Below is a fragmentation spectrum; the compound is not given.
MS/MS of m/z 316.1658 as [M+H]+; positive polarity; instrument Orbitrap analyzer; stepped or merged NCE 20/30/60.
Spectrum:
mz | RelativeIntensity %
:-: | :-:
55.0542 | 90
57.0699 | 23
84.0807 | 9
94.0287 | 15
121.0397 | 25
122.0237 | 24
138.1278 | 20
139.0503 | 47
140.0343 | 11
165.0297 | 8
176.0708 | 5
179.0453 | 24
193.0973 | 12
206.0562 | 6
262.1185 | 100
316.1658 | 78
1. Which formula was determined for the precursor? C17H22N3O3+
2. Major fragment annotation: 262.1185 C13H16N3O3+; 193.0973 C10H13N2O2+; 139.0503 C6H7N2O2+; 122.0237 C6H4NO2+; 121.0397 C6H5N2O+; 94.0287 C5H4NO+; 57.0699 C4H9+; 55.0542 C4H7+
3. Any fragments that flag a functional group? 57.0699 = butyl cation
4. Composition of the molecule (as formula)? C17H21N3O3
5. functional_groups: amide; pyridine
6. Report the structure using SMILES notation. CC(C)(C)c1cc(NC(=O)c2ccnc(OCC3CC3)c2)on1
